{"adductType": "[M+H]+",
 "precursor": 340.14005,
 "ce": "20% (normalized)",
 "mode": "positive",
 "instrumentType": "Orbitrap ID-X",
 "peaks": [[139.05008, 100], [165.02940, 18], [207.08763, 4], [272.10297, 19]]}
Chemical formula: C17H17N5O3
Which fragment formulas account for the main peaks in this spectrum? 272.10297 C14H14N3O3+; 207.08763 C9H11N4O2+; 165.02940 C7H5N2O3+; 139.05008 C6H7N2O2+
Structure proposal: Cc1ccc(NC(=O)NNC(=O)c2ccc(Cn3cccn3)o2)cc1
Substance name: N-(4-methylphenyl)-2-[5-(1H-pyrazol-1-ylmethyl)-2-furoyl]hydrazinecarboxamide
